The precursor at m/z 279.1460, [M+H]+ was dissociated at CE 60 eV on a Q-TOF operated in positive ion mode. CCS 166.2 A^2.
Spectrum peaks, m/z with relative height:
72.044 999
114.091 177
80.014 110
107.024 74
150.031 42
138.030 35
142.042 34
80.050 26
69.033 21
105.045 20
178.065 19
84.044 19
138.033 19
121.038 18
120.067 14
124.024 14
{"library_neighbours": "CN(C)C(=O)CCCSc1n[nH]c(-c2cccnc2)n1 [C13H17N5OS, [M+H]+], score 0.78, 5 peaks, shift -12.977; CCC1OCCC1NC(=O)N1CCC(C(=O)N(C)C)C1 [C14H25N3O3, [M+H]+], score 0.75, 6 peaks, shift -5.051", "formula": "C13H18N4O3", "precursor_ion": "C13H19N4O3+", "groups": "amide; nitrile; pyrimidine", "smiles": "CCn1cc(C#N)c(=O)n(CCCC(=O)N(C)C)c1=O"}
